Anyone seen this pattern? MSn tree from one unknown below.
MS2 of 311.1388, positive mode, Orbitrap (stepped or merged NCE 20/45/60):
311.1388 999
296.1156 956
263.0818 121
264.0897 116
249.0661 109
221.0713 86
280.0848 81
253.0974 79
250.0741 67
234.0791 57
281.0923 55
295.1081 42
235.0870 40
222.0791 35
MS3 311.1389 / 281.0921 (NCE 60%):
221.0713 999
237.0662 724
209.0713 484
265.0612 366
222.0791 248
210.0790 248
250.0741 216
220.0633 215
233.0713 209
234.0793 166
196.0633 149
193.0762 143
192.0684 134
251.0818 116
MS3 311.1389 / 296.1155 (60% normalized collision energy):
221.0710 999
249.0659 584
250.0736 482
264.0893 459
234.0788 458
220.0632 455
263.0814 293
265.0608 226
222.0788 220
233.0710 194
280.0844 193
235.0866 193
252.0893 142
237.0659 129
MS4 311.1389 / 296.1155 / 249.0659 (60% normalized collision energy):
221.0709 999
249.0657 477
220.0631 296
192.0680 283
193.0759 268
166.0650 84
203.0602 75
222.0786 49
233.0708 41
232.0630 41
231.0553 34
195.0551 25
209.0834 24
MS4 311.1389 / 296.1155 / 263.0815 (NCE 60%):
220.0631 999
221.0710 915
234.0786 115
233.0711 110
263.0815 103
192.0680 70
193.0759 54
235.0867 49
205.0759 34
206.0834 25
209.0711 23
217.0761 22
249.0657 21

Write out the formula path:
C18H19N2O3+, minus C2H6 gives C16H13N2O3+
C18H19N2O3+, minus CH3 gives C17H16N2O3+, minus C2H7O gives C15H9N2O2+
C18H19N2O3+, minus CH3 gives C17H16N2O3+, minus CH5O gives C16H11N2O2+
1. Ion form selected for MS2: [M+H]+
2. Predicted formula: C18H18N2O3
3. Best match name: 4-(3,4-dimethoxyphenyl)-8-methoxy-5-quinolinylamine
4. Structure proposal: COc1ccc(-c2ccnc3c(OC)ccc(N)c23)cc1OC
